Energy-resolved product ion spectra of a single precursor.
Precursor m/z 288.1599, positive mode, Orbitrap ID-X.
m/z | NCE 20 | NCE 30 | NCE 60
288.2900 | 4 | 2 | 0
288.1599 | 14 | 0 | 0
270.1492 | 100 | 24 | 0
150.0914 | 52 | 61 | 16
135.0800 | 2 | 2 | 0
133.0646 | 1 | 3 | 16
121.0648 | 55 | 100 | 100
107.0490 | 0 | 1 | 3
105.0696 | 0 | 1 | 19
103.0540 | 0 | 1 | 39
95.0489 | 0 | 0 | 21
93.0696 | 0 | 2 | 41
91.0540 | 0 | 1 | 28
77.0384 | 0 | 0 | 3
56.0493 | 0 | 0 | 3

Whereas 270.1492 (C17H20NO2+) is the most intense fragment under gentle conditions, 121.0648 (C8H9O+) prevails under harsh ones.
State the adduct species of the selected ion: [M+H]+. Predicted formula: C17H21NO3. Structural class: Benzenoids > Benzene and substituted derivatives > Phenethylamines. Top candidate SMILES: Oc1ccc(C(O)C(C)NCCc2ccc(O)cc2)cc1. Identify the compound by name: ritodrine.
